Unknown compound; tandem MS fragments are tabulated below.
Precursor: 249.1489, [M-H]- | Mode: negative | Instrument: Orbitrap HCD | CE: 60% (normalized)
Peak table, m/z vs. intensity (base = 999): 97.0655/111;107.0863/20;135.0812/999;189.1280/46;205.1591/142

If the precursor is [M-H]-, then M = 249.1489 + 1.0073 = 250.1562 Da.
5 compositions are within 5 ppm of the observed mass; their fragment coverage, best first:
C15H22O3 -2.9 ppm, 100%
C8H19FN6O2 +3.3 ppm, 89%
C9H23N4O2P +1.3 ppm, 13%
C10H23ClN4O +0.5 ppm, 8%
C13H24F2S -2.0 ppm, 2%
Consensus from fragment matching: C15H22O3 (-2.9 ppm error, RDBE 5).
Subformula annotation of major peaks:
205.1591 C14H21O-, loss of carbon dioxide (CO2)
189.1280 C13H17O-, loss of C2H4O2
135.0812 C9H11O-, loss of C6H10O2
97.0655 C6H9O-, loss of C9H12O2
Fragments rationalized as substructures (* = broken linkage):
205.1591 *C(=C)C1CCC2(C)CCCC(=C)C2C1O
189.1280 *C(=C)C1CCC2(*)CCCC(=C)C2C1O
135.0812 *C(O)C1C(=C)CCCC1(*)C
Based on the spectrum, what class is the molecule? Sesquiterpenoids
Everything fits C=C(C(=O)O)C1CCC2(C)CCCC(=C)C2C1O, a C15H22O3 molecule.
